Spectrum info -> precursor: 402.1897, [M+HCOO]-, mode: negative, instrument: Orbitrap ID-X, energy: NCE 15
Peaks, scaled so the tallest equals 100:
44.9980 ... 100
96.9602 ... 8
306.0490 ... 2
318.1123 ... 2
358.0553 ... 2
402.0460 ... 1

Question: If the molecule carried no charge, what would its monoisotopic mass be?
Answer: 357.1913
Question: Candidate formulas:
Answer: C17H23N7O2 (+0.5 ppm), C11H29Cl2N9 (-2.2 ppm), C22H25F2NO (+3.0 ppm); 21 CHNOPSFCl formulas within 5 ppm
Question: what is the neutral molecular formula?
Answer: C17H23N7O2
Question: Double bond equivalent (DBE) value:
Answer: 10
